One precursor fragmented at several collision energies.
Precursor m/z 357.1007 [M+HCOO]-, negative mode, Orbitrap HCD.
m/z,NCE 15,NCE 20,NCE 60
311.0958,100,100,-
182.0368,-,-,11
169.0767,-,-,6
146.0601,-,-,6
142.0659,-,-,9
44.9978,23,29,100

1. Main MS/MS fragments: 311.0958 C18H16ClN2O-, 182.0368 C9H9ClNO-
2. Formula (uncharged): C18H17ClN2O
3. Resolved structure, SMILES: O=C(CCc1ccc2cc[nH]c2c1)NCc1cccc(Cl)c1
4. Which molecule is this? N-[(3-CHLOROPHENYL)METHYL]-3-(1H-INDOL-6-YL)PROPANAMIDE
